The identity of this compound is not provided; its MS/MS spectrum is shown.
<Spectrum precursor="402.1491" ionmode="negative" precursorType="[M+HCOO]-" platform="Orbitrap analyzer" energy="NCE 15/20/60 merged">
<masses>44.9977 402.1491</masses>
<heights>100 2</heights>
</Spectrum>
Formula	C19H23N3O2S
Rdbe	10
Groups	urea, benzene ring, thiazole
Smiles	O=C(NCc1csc(-c2ccccc2)n1)NC1CCCC2OCCC12
